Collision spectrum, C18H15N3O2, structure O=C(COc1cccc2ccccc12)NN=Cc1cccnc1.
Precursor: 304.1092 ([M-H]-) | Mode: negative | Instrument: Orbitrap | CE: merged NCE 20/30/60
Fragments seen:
# MEDIUM (5-30%)
142.0655, 200.0707, 246.1026
# LARGE (30-100%)
143.0494
